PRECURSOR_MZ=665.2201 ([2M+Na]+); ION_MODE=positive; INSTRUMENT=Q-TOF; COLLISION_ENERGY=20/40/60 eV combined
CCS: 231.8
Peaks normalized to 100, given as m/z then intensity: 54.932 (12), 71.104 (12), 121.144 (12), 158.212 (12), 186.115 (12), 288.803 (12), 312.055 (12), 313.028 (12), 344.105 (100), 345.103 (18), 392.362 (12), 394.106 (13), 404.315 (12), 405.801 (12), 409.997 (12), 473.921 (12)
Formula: C15H19N3O3S
Smiles: C1(Cn2cc(NC(=O)c3sccc3COC)cn2)CCCO1
Name: 3-(methoxymethyl)-N-{1-[(oxolan-2-yl)methyl]-1H-pyrazol-4-yl}thiophene-2-carboxamide
